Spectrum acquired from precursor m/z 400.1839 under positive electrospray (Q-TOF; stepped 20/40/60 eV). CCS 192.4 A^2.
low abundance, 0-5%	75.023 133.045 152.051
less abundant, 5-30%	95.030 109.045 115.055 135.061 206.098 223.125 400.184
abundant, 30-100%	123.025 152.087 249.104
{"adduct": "[M+H]+", "candidate_formulas": "C22H23F2N3O2 (+2.0 ppm), C20H28F2NO3P (-2.2 ppm), C27H23F2N (-8.1 ppm), C12H27F2N9S2 (-8.2 ppm); 94 CHNOPSFCl formulas within 10 ppm", "formula": "C22H23F2N3O2", "fragments": "249.104 C13H14FN2O2+; 223.125 C12H16FN2O+; 206.098 C12H13FNO+; 152.087 C9H11FN+; 135.061 C9H8F+; 133.045 C9H6F+; 115.055 C9H7+", "smiles": "O=C(NC1CCN(C(=O)c2ccccc2F)CC1)NC1CC1c1cccc(F)c1", "name": "1-[1-(2-fluorobenzoyl)piperidin-4-yl]-3-[2-(3-fluorophenyl)cyclopropyl]urea"}
